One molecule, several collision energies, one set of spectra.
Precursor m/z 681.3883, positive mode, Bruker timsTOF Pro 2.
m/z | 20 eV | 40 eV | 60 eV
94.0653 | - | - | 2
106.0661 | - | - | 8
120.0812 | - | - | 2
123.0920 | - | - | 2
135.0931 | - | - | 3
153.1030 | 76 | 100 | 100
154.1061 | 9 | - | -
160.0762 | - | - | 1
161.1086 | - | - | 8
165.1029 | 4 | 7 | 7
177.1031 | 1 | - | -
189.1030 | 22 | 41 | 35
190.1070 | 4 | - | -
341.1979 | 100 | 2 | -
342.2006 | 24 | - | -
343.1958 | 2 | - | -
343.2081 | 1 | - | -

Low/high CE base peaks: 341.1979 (C19H25N4O2+) / 153.1030 (C8H13N2O+).
adduct: [2M+H]+
fragments: 341.1979 C19H25N4O2+, 189.1030 C11H13N2O+, 153.1030 C8H13N2O+
formula: C19H24N4O2
smiles: Cn1cc(C2OCCC2CNC2CCN(c3ccccc3)C2=O)cn1
